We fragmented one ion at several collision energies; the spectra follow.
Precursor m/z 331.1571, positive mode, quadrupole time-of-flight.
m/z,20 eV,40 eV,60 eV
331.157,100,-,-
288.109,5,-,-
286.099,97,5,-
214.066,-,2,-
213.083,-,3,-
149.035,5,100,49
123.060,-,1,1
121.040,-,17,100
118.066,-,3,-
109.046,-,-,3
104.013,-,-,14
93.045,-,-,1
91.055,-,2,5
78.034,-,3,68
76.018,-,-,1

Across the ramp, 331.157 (C17H20FN4O2+) is the base peak at the low end and 121.040 (C6H5N2O+) at the high end.
adduct	[M+H]+
fragments	286.099 C15H13FN3O2+, 149.035 C7H5N2O2+, 121.040 C6H5N2O+, 104.013 C6H2NO+, 78.034 C5H4N+
formula	C17H19FN4O2
smiles	CN(C)Cc1ccc(CNC(=O)c2ccc(C(N)=O)nc2)cc1F
